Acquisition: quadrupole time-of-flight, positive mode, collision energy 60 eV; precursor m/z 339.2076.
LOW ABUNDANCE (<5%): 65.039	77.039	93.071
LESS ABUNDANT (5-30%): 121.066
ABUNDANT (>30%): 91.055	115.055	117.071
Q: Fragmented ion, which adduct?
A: [M+H]+
Q: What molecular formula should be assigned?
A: C21H26N2O2
Q: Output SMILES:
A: c1(OC)ccccc1CNC(=O)N(CCC)C1CCc2ccccc21
Q: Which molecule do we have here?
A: 3-(2,3-dihydro-1H-inden-1-yl)-1-[(2-methoxyphenyl)methyl]-3-propylurea
